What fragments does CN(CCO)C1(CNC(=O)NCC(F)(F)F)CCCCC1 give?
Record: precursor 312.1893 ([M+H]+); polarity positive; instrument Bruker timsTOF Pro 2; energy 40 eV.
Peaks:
67.0548 2 C5H7+
76.0766 16 C3H10NO+
93.0704 4 C7H9+
95.0863 100 C7H11+
100.0374 4 C2H5F3N+
112.1128 59 C7H14N+
123.0370 5 C3H5F2N2O+
143.0434 22 C3H6F3N2O+
155.0434 9 C4H6F3N2O+
237.1219 12 C10H16F3N2O+
